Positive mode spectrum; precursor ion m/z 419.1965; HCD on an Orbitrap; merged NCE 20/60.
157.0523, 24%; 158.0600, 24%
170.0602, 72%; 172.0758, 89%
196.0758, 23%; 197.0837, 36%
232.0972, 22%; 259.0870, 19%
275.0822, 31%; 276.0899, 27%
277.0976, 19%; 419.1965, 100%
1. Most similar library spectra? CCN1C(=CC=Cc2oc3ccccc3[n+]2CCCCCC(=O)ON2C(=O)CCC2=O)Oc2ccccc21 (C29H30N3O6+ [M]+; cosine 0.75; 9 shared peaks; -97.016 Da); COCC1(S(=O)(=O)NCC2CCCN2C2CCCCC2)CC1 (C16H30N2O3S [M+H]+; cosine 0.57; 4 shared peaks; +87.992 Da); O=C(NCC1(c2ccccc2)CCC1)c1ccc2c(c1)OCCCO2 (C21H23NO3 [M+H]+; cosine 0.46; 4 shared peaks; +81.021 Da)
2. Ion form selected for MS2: [M+H]+
3. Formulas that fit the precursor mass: C25H26N2O4 (-0.1 ppm), C17H27F5N2O4 (+0.3 ppm), C15H24F2N8O4 (+0.9 ppm), C19H31ClF4O3 (-1.3 ppm); 68 CHNOPSFCl formulas within 5 ppm
4. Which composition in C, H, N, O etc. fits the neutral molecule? C25H26N2O4
5. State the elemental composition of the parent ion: C25H27N2O4+
6. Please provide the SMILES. CCN1C(=CC=Cc2oc3ccccc3[n+]2CCCCCC(=O)[O-])Oc2ccccc21
7. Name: CY2
